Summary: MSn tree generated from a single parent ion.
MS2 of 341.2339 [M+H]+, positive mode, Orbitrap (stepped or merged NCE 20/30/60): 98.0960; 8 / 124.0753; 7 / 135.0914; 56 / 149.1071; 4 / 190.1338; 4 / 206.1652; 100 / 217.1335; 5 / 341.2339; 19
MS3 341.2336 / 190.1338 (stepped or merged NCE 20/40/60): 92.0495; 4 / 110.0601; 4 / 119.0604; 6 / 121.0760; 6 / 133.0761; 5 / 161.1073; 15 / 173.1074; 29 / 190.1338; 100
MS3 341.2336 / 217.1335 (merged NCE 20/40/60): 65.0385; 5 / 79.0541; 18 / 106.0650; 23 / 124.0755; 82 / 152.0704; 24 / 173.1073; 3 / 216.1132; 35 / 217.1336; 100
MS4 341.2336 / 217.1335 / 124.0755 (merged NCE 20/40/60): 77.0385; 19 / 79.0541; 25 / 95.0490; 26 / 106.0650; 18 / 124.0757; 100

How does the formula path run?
C20H29N4O+, minus C9H13NO gives C11H16N3+
C20H29N4O+, minus C7H12N2 gives C13H17N2O+, minus C6H7N gives C7H10NO+
What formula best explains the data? C20H28N4O. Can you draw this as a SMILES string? CCC(C(=O)Nc1ccc(C)cc1)N1CCC(c2ccn(C)n2)CC1.
